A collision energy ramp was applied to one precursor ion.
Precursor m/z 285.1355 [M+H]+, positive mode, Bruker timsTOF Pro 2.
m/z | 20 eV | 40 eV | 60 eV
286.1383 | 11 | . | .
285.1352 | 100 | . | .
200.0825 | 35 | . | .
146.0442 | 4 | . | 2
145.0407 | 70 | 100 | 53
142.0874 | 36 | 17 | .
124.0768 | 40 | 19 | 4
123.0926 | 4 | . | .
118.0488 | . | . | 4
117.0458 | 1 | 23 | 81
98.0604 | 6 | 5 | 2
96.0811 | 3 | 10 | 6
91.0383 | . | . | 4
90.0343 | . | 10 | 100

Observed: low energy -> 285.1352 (C15H17N4O2+) base peak; high energy -> 90.0343 (C6H4N+) base peak.
{"formula": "C15H16N4O2", "smiles": "O=C(c1cccc2cn[nH]c12)N1CC(N2CCCC2=O)C1"}
